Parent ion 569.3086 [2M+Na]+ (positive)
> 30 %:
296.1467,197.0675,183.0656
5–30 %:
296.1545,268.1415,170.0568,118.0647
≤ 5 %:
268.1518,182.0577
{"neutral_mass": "273.1590", "formula": "C14H19N5O", "smiles": "CCCCn1nnc(CN(C)C(=O)c2ccccc2)n1", "instrument": "Bruker timsTOF Pro 2", "collision_energy": "60 eV", "ccs": "244.8"}
